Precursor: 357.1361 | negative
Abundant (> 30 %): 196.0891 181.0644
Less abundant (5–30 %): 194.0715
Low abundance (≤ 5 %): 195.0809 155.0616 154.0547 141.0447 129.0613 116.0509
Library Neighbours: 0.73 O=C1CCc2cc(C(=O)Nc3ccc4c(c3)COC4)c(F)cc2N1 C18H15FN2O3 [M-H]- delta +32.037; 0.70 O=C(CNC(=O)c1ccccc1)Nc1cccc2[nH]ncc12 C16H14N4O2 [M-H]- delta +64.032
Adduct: [M-H]-
Neutral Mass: 358.1430
Formula: C21H18N4O2
Precursor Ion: C21H17N4O2-
Smiles: c1cc(-c2cc(C(=O)Nc3cccc(-c4nccn4C)c3)on2)ccc1C
Name: N-[3-(1-methyl-1H-imidazol-2-yl)phenyl]-3-(4-methylphenyl)-1,2-oxazole-5-carboxamide
Instrument: Bruker timsTOF Pro 2
Collision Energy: 40 eV
Ccs: 198.6
